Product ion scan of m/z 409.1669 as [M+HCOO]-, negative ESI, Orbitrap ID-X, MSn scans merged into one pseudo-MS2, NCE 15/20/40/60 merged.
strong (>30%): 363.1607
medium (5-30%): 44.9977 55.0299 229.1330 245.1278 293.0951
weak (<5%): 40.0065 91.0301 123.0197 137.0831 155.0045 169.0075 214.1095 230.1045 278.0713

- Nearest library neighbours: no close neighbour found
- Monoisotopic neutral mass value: 364.1681
- Top-ranked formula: C16H24N6O2S
- Assigned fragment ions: 363.1607 C16H23N6O2S-, 214.1095 C11H12N5-, 155.0045 C6H5NO2S-, 137.0831 C6H9N4-, 91.0301 C5H3N2-
- Resolved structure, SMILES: N1(S(=O)(=O)c2ccc(NCc3nnc(C(C)C)n3C)nc2)CCCC1
- What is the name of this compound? N-{[4-methyl-5-(propan-2-yl)-4H-1,2,4-triazol-3-yl]methyl}-5-(pyrrolidine-1-sulfonyl)pyridin-2-amine
